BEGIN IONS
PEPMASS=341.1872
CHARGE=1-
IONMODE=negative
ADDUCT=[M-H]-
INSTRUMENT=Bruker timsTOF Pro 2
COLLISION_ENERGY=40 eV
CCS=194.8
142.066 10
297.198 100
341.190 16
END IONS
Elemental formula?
C20H26N2O3
Which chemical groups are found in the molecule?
carboxylic acid, tertiary amine, benzene ring, indole, piperidine
Best-matching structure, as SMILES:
O=C(O)c1ccc2[nH]cc(C3CCN(CC4CCCOC4)CC3)c2c1
